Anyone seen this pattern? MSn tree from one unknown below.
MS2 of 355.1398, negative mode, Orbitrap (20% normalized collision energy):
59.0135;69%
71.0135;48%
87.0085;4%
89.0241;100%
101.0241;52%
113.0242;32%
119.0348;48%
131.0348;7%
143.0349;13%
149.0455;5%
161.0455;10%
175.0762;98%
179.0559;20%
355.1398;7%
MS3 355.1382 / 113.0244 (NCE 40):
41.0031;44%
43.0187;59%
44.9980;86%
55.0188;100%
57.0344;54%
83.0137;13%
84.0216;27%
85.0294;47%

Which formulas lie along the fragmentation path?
C17H23O8-, minus C12H18O5 gives C5H5O3-
Question: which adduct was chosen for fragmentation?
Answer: [M-H]-
Question: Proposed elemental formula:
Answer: C17H24O8
Question: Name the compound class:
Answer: Fatty Acyls / Fatty acyl glycosides
Question: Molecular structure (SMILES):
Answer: O=C(O)CC(CCc1ccccc1)OC1OC(CO)C(O)C(O)C1O
Question: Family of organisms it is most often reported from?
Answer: Lamiaceae
